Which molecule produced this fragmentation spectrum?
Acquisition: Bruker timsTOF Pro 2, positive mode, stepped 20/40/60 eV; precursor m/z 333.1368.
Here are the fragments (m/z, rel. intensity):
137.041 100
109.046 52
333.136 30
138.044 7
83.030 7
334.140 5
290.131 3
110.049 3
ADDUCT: [M+H]+
FORMULA: C16H17FN4O3
GROUPS: amide, benzene ring, pyrrolidine, aryl fluoride
SMILES: Cc1c(F)cccc1C(=O)N1CC2COCC2(c2nnc(N)o2)C1
